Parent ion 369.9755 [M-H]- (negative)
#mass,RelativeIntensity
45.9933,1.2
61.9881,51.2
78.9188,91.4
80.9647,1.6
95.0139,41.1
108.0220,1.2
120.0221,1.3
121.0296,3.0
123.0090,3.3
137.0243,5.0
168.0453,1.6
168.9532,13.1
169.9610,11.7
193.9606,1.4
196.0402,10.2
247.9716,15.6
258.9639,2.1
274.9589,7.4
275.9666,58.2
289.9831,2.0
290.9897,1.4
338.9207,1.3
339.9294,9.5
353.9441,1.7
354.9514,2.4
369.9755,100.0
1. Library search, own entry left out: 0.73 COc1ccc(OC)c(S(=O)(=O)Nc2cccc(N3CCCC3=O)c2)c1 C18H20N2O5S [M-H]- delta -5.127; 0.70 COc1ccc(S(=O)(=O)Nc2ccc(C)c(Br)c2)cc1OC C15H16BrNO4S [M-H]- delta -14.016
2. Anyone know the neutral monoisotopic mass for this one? 370.9827
3. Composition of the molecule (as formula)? C14H14BrNO4S
4. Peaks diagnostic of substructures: 78.9188 = bromide
5. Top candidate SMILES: COc1ccc(OC)c(S(=O)(=O)Nc2ccc(Br)cc2)c1
6. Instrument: Orbitrap ID-X
7. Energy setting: NCE 20/45/60 merged
